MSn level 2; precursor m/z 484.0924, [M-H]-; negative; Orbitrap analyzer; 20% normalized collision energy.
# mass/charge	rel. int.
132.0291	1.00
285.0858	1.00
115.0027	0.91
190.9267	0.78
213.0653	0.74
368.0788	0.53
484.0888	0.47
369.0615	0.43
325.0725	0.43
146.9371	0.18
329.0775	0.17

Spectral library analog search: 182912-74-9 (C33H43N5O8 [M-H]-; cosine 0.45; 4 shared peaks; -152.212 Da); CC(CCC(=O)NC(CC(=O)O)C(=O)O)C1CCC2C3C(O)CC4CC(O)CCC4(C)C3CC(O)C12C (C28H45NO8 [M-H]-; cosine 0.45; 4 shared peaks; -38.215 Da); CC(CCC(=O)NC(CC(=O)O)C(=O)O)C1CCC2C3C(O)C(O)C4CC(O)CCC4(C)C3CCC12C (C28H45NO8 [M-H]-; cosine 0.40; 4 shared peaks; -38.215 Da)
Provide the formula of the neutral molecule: C23H20ClN3O7
Candidate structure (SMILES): c12ccccc1[nH]c(=O)cc2CC(NC(=O)c1ccc(Cl)cc1)C(=O)NC(CC(=O)O)C(=O)O
